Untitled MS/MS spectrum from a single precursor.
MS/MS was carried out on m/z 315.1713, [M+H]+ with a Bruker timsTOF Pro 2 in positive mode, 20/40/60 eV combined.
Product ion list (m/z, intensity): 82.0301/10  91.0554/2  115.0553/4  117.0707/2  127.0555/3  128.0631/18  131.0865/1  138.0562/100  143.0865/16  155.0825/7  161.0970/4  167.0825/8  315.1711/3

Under [M+H]+, neutral M equals 315.1713 - 1.0073 = 314.1640 Da.
Of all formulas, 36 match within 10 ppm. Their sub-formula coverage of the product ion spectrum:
C11H22N8OS +0.9 ppm, 98%
C18H22N2O3 +3.1 ppm, 100%
C12H23N6O2P +6.4 ppm, 98%
C11H19FN8O2 +8.0 ppm, 98%
Tie-break: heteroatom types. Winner C18H22N2O3 (+3.1 ppm, RDBE 9); runner-up C11H22N8OS needs more element kinds.
Going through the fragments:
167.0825 C8H11N2O2+, loss of C10H12O
161.0970 C11H13O+, loss of C7H10N2O2
155.0825 C7H11N2O2+, loss of C11H12O
143.0865 C11H11+, loss of C7H12N2O3
138.0562 C7H8NO2+, loss of C11H15NO
128.0631 C10H8+, loss of C8H15N2O3
82.0301 C4H4NO+, loss of C14H19NO2
Explained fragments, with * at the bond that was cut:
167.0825 *CNC(=O)c1c(C)noc1CC
161.0970 *CC1CCOC1c1ccccc1
155.0825 *NC(=O)c1c(C)noc1CC
138.0562 *C(=O)c1c(C)noc1CC
On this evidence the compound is 5-ethyl-3-methyl-N-{[(2S,3R)-2-phenyloxolan-3-yl]methyl}-1,2-oxazole-4-carboxamide (C18H22N2O3), SMILES CCc1onc(C)c1C(=O)NCC1CCOC1c1ccccc1.
